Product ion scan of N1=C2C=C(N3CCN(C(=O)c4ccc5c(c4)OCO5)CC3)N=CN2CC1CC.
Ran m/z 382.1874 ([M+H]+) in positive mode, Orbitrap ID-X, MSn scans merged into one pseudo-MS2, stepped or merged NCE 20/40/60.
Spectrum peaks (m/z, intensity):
65.038; 71
70.065; 4
109.028; 3
121.028; 21
139.039; 3
149.023; 100
166.097; 4
191.129; 10
218.081; 82
382.187; 27
